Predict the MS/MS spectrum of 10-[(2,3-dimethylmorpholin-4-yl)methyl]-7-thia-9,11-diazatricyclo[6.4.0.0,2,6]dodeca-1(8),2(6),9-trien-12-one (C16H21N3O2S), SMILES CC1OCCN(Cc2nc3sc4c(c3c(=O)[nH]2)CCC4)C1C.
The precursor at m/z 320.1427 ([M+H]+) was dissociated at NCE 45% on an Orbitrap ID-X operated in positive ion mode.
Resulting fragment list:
56.0493 4
128.1068 50
163.0323 3
178.0322 8
205.0431 100
